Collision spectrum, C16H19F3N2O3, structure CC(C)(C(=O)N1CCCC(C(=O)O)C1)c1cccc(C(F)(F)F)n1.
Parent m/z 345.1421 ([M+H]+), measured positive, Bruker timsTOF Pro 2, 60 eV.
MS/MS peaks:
91.0544;79, 117.0576;137, 118.0655;258, 148.0562;135, 153.0389;119, 167.0548;113, 168.0625;1000, 188.0690;328
Ion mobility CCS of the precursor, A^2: 170.6
